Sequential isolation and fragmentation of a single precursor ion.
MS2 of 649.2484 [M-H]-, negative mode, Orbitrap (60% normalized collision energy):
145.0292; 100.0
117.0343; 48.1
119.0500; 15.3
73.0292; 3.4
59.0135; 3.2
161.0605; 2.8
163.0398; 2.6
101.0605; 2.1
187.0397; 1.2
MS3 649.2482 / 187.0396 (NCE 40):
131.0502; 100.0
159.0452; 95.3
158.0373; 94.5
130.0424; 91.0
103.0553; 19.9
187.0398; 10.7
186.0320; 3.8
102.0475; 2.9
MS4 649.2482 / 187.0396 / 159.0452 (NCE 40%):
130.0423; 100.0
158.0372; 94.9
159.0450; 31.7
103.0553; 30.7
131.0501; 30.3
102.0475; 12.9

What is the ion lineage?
C32H41O14-, minus C21H34O11 gives C11H7O3-, minus CO gives C10H7O2-
Molecular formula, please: C32H42O14. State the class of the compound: Terpene glycosides. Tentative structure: CC(=O)OCC1(O)CCC2C(COC3OC(CO)C(O)C(O)C3OC(=O)C=Cc3ccc(O)cc3)=COC(OC(=O)CC(C)C)C21.
